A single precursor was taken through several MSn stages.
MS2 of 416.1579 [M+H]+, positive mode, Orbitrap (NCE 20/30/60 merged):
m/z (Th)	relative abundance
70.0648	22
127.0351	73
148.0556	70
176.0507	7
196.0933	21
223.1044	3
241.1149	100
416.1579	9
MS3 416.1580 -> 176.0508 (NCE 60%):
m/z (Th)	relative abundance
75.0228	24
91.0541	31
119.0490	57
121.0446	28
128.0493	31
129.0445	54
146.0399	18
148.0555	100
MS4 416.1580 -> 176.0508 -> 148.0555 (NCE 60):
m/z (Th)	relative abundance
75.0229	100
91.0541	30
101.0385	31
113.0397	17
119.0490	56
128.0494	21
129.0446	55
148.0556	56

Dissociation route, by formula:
C22H21F3N3O2+ -(C12H14F2N2O)-> C10H7FNO+ -(CO)-> C9H7FN+
Formula	C22H20F3N3O2
Smiles	O=C(Cc1c[nH]c2ccc(F)cc12)NC1CCCN(Cc2ccc(F)cc2F)C1=O
